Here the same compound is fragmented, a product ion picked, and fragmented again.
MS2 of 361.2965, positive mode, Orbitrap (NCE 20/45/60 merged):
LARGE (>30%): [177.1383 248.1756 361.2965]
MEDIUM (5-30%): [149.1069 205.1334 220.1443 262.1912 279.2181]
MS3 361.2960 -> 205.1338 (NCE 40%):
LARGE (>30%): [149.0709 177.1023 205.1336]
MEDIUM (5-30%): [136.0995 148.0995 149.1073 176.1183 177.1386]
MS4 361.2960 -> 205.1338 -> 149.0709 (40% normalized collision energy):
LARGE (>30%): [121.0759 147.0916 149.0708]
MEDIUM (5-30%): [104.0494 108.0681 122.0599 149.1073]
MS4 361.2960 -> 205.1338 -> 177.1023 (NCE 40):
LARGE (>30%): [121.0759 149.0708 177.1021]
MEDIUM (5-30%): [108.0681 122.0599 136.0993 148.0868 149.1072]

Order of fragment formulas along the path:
C21H37N4O+ -(C9H20N2)-> C12H17N2O+ -(C4H8)-> C8H9N2O+
C21H37N4O+ -(C9H20N2)-> C12H17N2O+ -(C2H4)-> C10H13N2O+
Determine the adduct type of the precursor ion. [M+H]+. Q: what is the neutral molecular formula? C21H36N4O. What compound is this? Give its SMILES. CCN(CC)c1cc(CCC(=O)NCCN(C)C2CCCCC2)ccn1.
